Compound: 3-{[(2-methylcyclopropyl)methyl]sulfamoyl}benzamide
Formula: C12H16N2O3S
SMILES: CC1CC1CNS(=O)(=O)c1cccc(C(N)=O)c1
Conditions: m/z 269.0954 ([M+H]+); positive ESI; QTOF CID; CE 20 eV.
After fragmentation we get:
DOMINANT (above 30% of base peak): [120.0455,184.0070,213.0369]
INTERMEDIATE (5-30%): [84.0816,201.0356,69.0717,269.0994,201.0328,103.0186,85.0900,92.0505,227.0512,92.0467,229.0465,197.0682]
MINOR (below 5%): [193.0870,123.0825,186.0040]
